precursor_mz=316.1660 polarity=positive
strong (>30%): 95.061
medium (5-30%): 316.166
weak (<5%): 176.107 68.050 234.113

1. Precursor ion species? [M+H]+
2. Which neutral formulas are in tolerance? C8H23FN7O3P (+1.0 ppm), C17H21N3O3 (+1.4 ppm), C14H25ClF3NO (+3.3 ppm); 34 CHNOPSFCl formulas within 10 ppm
3. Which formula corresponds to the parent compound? C17H21N3O3
4. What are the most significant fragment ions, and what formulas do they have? 95.061 C5H7N2+
5. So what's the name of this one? 1-(2,2-dimethyl-3,4-dihydro-2H-1,4-benzoxazin-4-yl)-2-[(1-methyl-1H-pyrazol-5-yl)methoxy]ethan-1-one
6. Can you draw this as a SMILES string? Cn1nccc1COCC(=O)N1CC(C)(C)Oc2ccccc21
7. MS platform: Bruker timsTOF Pro 2
8. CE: stepped 20/40/60 eV
9. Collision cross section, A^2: 178.0
